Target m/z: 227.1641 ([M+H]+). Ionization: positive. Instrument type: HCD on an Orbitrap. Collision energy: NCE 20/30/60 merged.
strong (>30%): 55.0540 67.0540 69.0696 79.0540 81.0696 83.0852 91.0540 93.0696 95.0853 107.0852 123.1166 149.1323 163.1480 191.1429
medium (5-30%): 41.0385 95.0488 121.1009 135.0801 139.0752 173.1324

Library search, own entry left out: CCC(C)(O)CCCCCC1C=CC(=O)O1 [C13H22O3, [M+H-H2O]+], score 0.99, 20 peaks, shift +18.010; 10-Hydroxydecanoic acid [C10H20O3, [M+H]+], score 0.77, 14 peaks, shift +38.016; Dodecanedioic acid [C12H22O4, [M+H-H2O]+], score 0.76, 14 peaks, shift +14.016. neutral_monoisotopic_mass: 226.1569. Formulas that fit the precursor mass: C13H22O3 (-0.3 ppm). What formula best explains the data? C13H22O3. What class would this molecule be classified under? Fatty Acyls / Fatty alcohols. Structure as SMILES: CC(O)C(C)CCCCCC1C=CC(=O)O1. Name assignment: (2S)-2-[(6S)-7-hydroxy-6-methyloctyl]-2H-furan-5-one. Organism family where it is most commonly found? Streptomycetaceae.
